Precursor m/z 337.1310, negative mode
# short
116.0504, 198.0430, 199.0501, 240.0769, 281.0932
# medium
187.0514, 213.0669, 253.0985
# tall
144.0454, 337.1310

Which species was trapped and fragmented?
[M-H]-
Formula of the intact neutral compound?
C18H18N4O3
Product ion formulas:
253.0985 C15H13N2O2-, 213.0669 C12H9N2O2-, 187.0514 C10H7N2O2-, 144.0454 C9H6NO-
How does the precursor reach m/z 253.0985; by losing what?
C3H4N2O
Proposed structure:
Cc1noc(C2CCN(C(=O)c3cc4ccccc4c(=O)[nH]3)CC2)n1
State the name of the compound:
3-[4-(3-methyl-1,2,4-oxadiazol-5-yl)piperidine-1-carbonyl]-1,2-dihydroisoquinolin-1-one
Instrument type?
Bruker timsTOF Pro 2
Collision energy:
20/40/60 eV combined
CCS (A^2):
188.4
